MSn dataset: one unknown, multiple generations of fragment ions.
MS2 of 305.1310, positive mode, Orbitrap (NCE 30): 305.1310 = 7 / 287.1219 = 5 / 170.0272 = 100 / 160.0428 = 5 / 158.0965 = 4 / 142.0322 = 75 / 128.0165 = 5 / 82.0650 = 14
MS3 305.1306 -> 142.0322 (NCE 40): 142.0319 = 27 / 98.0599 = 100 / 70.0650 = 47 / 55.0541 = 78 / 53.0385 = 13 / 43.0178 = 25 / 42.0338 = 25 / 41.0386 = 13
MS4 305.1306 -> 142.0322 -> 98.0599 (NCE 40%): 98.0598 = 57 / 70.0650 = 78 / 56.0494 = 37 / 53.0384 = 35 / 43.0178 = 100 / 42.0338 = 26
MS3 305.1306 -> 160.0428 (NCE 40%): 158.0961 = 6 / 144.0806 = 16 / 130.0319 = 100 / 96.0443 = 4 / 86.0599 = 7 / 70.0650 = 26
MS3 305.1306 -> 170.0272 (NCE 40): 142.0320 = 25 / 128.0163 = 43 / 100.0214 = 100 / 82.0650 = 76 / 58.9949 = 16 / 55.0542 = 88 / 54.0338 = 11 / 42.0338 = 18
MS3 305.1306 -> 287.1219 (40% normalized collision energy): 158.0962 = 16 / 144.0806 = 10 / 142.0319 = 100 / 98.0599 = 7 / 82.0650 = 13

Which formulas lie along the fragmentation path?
C16H21N2O2S+ -(C10H13NO)-> C6H8NOS+ -(CS)-> C5H8NO+
C16H21N2O2S+ -(C9H13N)-> C7H8NO2S+
C16H21N2O2S+ -(H2O)-> C16H19N2OS+
{"adduct": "[M+H]+", "formula": "C16H20N2O2S", "smiles": "c1(C)cccc(CC)c1NC(=O)CSc1nc(C)c(C)o1"}
